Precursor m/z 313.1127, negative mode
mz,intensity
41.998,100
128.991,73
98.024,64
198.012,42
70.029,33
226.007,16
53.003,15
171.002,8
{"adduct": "[M-H]-", "candidate_formulas": "C15H20ClFN2O2 (+0.8 ppm), C9H15FN10S (+4.4 ppm), C11H13F3N8 (-4.9 ppm); 23 CHNOPSFCl formulas within 5 ppm", "formula": "C15H20ClFN2O2", "fragments": "226.007 C10H6ClFNO2-; 171.002 C8H5ClFO-; 128.991 C6H3ClF-; 98.024 C4H4NO2-; 70.029 C3H4NO-; 53.003 C3HO-; 41.998 CNO-", "rdbe": "6", "groups": "amide, alcohol, tertiary amine, benzene ring, piperidine, aryl fluoride, aryl chloride", "smiles": "O=C(NC(CO)CN1CCCCC1)c1cc(F)cc(Cl)c1", "instrument": "Orbitrap ID-X", "collision_energy": "45% (normalized)"}
